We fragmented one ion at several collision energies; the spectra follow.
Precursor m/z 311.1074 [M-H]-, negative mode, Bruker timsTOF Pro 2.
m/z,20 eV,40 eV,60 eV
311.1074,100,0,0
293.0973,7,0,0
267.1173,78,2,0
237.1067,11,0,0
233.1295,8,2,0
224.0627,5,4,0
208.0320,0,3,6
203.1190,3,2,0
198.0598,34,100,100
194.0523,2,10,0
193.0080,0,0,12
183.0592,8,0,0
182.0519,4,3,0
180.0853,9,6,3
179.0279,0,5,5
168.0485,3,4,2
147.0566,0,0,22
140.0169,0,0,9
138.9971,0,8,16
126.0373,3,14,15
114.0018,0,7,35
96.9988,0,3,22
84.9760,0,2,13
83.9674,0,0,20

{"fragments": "267.1173 C13H19N2O2S-; 237.1067 C12H17N2OS-; 193.0080 C8H5N2O2S-; 138.9971 C5H3N2OS-; 126.0373 C6H8NS-; 114.0018 C4H4NOS-", "formula": "C14H20N2O4S", "smiles": "CC(C)c1nc(C(=O)N(CC(=O)O)C2CCOCC2)cs1"}
